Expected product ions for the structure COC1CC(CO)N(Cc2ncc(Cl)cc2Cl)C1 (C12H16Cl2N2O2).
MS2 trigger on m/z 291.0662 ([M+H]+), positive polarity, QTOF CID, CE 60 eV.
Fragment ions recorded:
m/z=72.9847 | ab=41
m/z=80.0499 | ab=62 | assignment=C5H6N+
m/z=90.0351 | ab=82 | assignment=C6H4N+
m/z=96.9848 | ab=63 | assignment=C5H2Cl+
m/z=123.9956 | ab=1000 | assignment=C6H3ClN+
m/z=125.0033 | ab=993
m/z=132.9611 | ab=273
m/z=159.9726 | ab=952 | assignment=C6H4Cl2N+
Ion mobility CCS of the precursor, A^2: 161.6
